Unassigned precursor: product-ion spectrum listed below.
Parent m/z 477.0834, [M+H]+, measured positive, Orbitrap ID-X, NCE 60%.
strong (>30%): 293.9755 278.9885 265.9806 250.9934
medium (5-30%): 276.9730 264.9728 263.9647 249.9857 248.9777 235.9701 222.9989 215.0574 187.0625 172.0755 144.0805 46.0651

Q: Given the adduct [M+H]+, what is the neutral mass? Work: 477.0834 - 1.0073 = 476.0761 Da.
The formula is C22H25BrN2O3S (-1.7 ppm, RDBE 11).
Main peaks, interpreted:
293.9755 C12H9BrNO3+, loss of C10H17NS
276.9730 C12H8BrNO2+, loss of C10H18NOS
265.9806 C11H9BrNO2+, loss of C11H17NOS
264.9728 C11H8BrNO2+, loss of C11H18NOS
263.9647 C11H7BrNO2+, loss of C11H19NOS
249.9857 C11H9BrNO+, loss of C11H17NO2S
248.9777 C11H8BrNO+, loss of C11H18NO2S
46.0651 C2H8N+, loss of C20H18BrNO3S
Solution: Arbidol (C22H25BrN2O3S), SMILES O(CC)C(=O)c1c(CSc2ccccc2)n(C)c2cc(Br)c(O)c(CN(C)C)c12.
